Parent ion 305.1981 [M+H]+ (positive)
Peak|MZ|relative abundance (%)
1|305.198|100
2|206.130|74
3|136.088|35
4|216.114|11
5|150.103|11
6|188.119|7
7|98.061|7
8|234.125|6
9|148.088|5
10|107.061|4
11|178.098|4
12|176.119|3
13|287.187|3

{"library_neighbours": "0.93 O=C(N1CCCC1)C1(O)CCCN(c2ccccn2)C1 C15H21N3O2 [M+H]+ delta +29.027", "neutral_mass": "304.1899", "formula": "C16H24N4O2", "fragments": "216.114 C12H14N3O+, 206.130 C11H16N3O+, 136.088 C7H10N3+", "smiles": "n1c(N2CCCC(O)(C(=O)N3CCCC3)C2)ncc(C)c1C", "name": "1-(4,5-dimethylpyrimidin-2-yl)-3-(pyrrolidine-1-carbonyl)piperidin-3-ol", "instrument": "Bruker timsTOF Pro 2", "collision_energy": "stepped 20/40/60 eV", "ccs": "170.2"}
